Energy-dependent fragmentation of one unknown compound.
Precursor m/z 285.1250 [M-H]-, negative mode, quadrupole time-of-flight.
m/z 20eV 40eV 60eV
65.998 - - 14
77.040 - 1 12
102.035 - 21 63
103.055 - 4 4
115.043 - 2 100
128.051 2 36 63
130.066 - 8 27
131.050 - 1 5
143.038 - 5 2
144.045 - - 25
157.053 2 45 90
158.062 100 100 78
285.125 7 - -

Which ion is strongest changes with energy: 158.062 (C10H8NO-) at the low end, 115.043 (C8H5N-) at the high end.
Which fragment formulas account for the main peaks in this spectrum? 158.062 C10H8NO-; 157.053 C10H7NO-; 144.045 C9H6NO-; 130.066 C9H8N-; 128.051 C9H6N-; 115.043 C8H5N-; 65.998 C3NO-. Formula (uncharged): C16H18N2O3. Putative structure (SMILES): c1(=O)cc(C(=O)NCC2CCCO2)n(C)c2ccccc12.
